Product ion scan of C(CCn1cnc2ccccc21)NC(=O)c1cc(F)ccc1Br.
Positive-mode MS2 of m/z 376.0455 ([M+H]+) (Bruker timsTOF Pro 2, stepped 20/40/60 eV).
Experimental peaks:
mz,intensity
172.9404,14
200.9352,100
257.9928,43
376.0460,30
